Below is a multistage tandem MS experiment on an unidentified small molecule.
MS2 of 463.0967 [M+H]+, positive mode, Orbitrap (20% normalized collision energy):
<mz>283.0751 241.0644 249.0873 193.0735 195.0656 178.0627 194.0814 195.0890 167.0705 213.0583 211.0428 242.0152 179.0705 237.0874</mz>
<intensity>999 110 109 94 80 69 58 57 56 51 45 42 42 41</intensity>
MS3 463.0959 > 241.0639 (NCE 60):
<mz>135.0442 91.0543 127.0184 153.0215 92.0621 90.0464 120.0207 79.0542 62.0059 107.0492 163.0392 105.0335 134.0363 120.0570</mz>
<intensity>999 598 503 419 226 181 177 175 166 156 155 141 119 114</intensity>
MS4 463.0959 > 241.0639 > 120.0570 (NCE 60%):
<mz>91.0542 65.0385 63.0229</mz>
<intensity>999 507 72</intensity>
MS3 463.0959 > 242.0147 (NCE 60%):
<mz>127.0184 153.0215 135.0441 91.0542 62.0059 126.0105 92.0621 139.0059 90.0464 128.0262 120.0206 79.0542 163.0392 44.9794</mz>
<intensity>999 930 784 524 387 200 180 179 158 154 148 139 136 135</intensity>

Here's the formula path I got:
C19H20ClN6O4S+ -(C9H7ClN4O)-> C10H13N2O3S+ -(C2H5N2O2S)-> C8H8O+
Predicted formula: C19H19ClN6O4S. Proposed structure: COc1ccc(C=NNC(=O)CSc2nnnn2-c2ccc(Cl)cc2)c(OC)c1OC.
